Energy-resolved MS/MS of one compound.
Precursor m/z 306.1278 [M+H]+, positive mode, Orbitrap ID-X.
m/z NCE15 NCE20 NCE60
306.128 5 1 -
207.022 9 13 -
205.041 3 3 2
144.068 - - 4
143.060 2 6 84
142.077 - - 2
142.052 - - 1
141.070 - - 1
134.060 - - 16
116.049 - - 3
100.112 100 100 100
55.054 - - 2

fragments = 207.022 C9H7N2O2S+; 143.060 C9H7N2+; 100.112 C6H14N+
formula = C15H19N3O2S
smiles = CC1CCN(S(=O)(=O)Nc2cccc3cccnc23)CC1
name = 4-methyl-N-(8-quinolinyl)-1-piperidinesulfonamide
